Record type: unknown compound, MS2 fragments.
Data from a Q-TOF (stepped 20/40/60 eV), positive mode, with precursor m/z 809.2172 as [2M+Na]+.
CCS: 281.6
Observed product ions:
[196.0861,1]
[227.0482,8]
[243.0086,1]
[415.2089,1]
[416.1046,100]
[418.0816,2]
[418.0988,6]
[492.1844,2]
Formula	C21H19N3O3S
Smiles	COc1ccc2c(CSc3nnc(C)n3-c3ccc(C)cc3)cc(=O)oc2c1
